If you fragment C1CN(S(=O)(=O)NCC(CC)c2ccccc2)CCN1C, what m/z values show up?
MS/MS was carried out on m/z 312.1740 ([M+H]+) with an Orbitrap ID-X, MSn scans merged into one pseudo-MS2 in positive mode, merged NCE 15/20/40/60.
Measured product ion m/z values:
44.0495 0.14 | 56.0493 0.22 | 58.0650 0.40 | 70.0649 0.09 | 97.0758 0.08 | 99.0915 0.21 | 101.1071 1.00 | 163.0535 0.43
